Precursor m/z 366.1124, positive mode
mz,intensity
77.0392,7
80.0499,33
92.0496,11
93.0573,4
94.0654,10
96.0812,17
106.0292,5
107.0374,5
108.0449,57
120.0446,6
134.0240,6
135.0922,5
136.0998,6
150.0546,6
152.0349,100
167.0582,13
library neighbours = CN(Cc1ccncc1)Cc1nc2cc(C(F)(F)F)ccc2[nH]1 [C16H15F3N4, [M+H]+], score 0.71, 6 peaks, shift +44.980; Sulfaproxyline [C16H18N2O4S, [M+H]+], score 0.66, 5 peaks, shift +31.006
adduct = [M+H]+
formula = C16H19N3O5S
fragments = 152.0349 C7H6NO3+, 108.0449 C6H6NO+, 96.0812 C6H10N+, 94.0654 C6H8N+, 92.0496 C6H6N+
diagnostic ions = 77.0392 = phenyl
smiles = COc1ccc(NS(=O)(=O)c2cn3c(n2)CCCC3C)cc1C(=O)O
instrument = Bruker timsTOF Pro 2
collision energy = 60 eV
ccs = 179.0
